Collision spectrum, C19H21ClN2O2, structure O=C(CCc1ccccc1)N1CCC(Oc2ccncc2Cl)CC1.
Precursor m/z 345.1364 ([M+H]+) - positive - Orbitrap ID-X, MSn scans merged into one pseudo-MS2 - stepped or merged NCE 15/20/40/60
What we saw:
≤ 5 %	95.0490	345.1371	126.0911	79.0541	77.0384	262.0632	58.0287
5–30 %	91.0541	56.0493	55.0540	51.0229
> 30 %	216.1384	84.0805	105.0697	130.0052
